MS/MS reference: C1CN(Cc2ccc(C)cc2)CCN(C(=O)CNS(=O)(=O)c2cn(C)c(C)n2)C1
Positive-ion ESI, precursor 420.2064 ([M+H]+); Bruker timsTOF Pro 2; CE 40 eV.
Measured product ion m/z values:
316.144 (5), 263.086 (3), 201.139 (11, C13H17N2+), 188.049 (4, C6H10N3O2S+), 143.028 (7, C5H7N2OS+), 105.070 (100, C8H9+), 97.076 (6, C5H9N2+), 77.039 (3, C6H5+)
Collision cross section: 197.0
